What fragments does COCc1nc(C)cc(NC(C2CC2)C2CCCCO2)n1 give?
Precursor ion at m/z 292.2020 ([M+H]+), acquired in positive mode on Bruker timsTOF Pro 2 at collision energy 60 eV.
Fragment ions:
masses <- c(77.039, 81.045, 93.045, 95.061, 105.045, 107.060, 122.072, 154.098)
heights <- c(237, 525, 453, 478, 486, 169, 999, 156)
ann <- c("C6H5+", NA, "C5H5N2+", "C5H7N2+", "C6H5N2+", "C6H7N2+", "C6H8N3+", "C7H12N3O+")
CCS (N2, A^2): 177.3
